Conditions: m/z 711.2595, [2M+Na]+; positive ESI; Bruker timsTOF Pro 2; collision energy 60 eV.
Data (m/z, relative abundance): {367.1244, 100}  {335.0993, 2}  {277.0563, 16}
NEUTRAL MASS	344.1348
FORMULA	C16H19F3N2O3
